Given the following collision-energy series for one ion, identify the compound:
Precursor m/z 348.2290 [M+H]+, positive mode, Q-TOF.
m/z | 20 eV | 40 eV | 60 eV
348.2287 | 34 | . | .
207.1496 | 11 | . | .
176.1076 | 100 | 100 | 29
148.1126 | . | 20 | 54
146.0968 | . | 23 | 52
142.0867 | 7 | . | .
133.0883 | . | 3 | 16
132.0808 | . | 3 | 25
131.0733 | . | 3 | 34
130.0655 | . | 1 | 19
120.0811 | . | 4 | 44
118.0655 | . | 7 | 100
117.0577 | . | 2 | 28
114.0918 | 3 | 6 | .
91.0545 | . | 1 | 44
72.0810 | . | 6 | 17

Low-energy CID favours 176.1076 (C11H14NO+), whereas high-energy CID favours 118.0655 (C8H8N+).
Formula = C19H29N3O3
Name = 2-acetamido-N,3-dimethyl-N-{[2-(morpholin-4-yl)phenyl]methyl}butanamide
Smiles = CC(=O)NC(C(=O)N(C)Cc1ccccc1N1CCOCC1)C(C)C
